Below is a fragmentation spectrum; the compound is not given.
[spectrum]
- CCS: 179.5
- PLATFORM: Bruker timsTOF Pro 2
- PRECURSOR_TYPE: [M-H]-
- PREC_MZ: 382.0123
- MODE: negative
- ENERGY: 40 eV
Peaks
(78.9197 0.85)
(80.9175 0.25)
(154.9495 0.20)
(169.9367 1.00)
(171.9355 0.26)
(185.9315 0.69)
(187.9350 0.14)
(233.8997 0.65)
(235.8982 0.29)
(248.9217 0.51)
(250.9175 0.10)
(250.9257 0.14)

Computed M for [M-H]-: 382.0123 + 1.0073 = 383.0196
Elemental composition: C16H18BrNO3S, +1.3 ppm, RDBE 8.
My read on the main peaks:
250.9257 C6H6BrNO3S-, loss of C10H11
248.9217 C7H6BrO3S-, loss of C9H11N
169.9367 C6H3BrO-, loss of C10H14NO2S
154.9495 C6H4Br-, loss of C10H13NO3S
78.9197 Br-, loss of C16H17NO3S; bromide
Candidate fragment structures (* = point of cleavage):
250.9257 *NS(=O)(=O)c1ccc(Br)c(O*)c1
248.9217 *S(=O)(=O)c1ccc(Br)c(OC)c1
169.9367 *Oc1cc(*)ccc1Br
154.9495 *c1ccc(Br)c(*)c1
Record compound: 4-bromo-3-methoxy-N-(2,4,6-trimethylphenyl)benzene-1-sulfonamide [C16H18BrNO3S] COc1cc(S(=O)(=O)Nc2c(C)cc(C)cc2C)ccc1Br
